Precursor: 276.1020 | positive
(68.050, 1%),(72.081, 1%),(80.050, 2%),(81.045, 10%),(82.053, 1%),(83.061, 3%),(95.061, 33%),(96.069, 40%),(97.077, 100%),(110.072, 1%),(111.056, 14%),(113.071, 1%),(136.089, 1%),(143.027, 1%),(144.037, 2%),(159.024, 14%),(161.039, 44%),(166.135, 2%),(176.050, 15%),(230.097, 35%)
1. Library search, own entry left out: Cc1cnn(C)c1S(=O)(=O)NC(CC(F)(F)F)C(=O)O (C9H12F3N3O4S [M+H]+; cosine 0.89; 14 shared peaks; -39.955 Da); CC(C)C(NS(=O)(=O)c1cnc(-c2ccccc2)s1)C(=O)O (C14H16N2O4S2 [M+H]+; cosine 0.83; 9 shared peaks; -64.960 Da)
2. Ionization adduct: [M+H]+
3. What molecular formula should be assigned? C10H17N3O4S
4. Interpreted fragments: 161.039 C5H9N2O2S+, 97.077 C5H9N2+, 96.069 C5H8N2+
5. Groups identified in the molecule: carboxylic acid; sulfonamide; pyrazole
6. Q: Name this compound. 2-(1,4-dimethyl-1H-pyrazole-5-sulfonamido)-3-methylbutanoic acid
7. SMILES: C(C)(C)C(NS(=O)(=O)c1c(C)cnn1C)C(=O)O
8. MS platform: Bruker timsTOF Pro 2
9. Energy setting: 40 eV
10. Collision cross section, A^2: 157.2
